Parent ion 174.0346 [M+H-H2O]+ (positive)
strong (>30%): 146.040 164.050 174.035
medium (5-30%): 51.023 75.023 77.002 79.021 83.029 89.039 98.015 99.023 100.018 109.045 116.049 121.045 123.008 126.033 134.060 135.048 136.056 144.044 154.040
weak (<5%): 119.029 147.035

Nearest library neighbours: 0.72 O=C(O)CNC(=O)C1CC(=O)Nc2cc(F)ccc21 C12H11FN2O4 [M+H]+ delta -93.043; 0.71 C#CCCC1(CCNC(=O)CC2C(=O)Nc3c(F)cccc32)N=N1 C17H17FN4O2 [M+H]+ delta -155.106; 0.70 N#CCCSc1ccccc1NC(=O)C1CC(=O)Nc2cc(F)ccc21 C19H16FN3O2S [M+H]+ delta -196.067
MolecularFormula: C10H6FNO2
What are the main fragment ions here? 146.040 C9H5FN+, 126.033 C9H4N+
Which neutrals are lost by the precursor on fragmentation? CO (carbon monoxide) to 146.040
Please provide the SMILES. O=C(O)c1cc(F)cc2cccnc12
Instrument: Orbitrap ID-X, MSn scans merged into one pseudo-MS2
Energy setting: stepped or merged NCE 20/30/40/60
